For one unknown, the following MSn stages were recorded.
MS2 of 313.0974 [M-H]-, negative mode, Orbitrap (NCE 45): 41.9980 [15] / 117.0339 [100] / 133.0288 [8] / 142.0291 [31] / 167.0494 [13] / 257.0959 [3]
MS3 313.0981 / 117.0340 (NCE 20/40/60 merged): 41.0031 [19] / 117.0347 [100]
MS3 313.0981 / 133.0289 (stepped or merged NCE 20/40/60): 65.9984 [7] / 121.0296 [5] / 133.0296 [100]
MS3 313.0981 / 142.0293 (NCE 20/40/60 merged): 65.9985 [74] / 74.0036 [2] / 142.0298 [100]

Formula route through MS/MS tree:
C20H13N2O2-, minus C12H8N2O gives C8H5O-
C20H13N2O2-, minus C11H9NO gives C9H4NO-
1. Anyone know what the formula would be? C20H14N2O2
2. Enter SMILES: O=C(NN=Cc1cccc2ccccc12)c1cc2ccccc2o1
